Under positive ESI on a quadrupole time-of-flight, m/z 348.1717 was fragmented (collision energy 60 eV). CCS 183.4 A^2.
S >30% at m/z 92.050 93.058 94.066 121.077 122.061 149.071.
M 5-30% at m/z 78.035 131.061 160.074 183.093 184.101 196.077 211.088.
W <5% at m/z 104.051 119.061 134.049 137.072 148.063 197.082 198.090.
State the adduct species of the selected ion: [M+H]+
Formula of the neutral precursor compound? C21H21N3O2
Does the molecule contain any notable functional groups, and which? amide; methoxy; benzene ring; pyridine; indole
Structural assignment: COc1ccc2[nH]cc(C3=CCN(C(=O)c4ccc(C)nc4)CC3)c2c1
